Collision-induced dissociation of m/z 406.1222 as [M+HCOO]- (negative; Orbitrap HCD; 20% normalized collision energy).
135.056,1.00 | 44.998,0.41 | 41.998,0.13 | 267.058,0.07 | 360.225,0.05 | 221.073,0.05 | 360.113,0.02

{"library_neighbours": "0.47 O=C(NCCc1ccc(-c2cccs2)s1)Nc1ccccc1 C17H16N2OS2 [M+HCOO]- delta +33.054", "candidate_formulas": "C9H19F3N7O3P (+0.2 ppm), C18H17F2N3O3 (+0.6 ppm), C11H24ClN3O8 (-3.3 ppm), C21H16FN3O2 (+3.7 ppm); 43 CHNOPSFCl formulas within 5 ppm", "formula": "C18H17F2N3O3", "smiles": "COc1cc(F)c(C2CNC(=O)C2NC(=O)Nc2ccccc2)c(F)c1"}
